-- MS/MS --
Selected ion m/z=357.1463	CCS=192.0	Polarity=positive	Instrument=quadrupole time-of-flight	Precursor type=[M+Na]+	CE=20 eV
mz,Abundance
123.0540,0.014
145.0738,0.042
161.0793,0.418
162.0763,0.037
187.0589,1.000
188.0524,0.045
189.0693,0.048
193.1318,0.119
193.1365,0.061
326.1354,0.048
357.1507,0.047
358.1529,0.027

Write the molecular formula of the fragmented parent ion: C15H22N6NaOS+
Which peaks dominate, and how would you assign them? 187.0589 C7H8N4NaO+; 162.0763 C7H8N5+; 161.0793 C6H10N4Na+
How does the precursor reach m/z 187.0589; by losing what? C8H14N2S
Deduce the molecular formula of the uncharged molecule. C15H22N6OS
Substructures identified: urea, thiazole
Structure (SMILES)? c1(CC)sc(NC(=O)NCc2nnc3n2CCC3)nc1CCC
